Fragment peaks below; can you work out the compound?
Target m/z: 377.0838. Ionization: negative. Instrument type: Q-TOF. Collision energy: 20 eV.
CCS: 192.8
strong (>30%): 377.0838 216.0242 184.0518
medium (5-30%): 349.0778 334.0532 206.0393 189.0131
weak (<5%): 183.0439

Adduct [M-H]- -> M = 377.0838 + 1.0073 = 378.0911 Da
My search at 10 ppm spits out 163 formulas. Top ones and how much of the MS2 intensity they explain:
C13H9F3N10O -0.6 ppm, 100%
C13H17F3N6S2 +0.7 ppm, 100%
C15H12F6N4O -1.2 ppm, 100%
C18H11F5N4 +1.8 ppm, 100%
C18H14N6O2S +3.1 ppm, 100%
Equal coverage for C18H14N6O2S and C18H11F5N4 in the MS/MS; the formula we report is C18H14N6O2S (+3.1 ppm, RDBE 15).
Sub-formulas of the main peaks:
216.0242 C10H6N3OS-, loss of C8H7N3O
206.0393 C9H8N3OS-, loss of C9H5N3O
189.0131 C9H5N2OS-, loss of C9H8N4O
Fragment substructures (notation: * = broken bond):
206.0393 *Nc1nc(-c2cccc(OC)c2)ns1
189.0131 *c1nc(-c2cccc(OC)c2)ns1
Identified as N-[3-(3-methoxyphenyl)-1,2,4-thiadiazol-5-yl]-2-(1H-1,2,3-triazol-1-yl)benzamide (C18H14N6O2S); SMILES: COc1cccc(-c2nsc(NC(=O)c3ccccc3-n3ccnn3)n2)c1
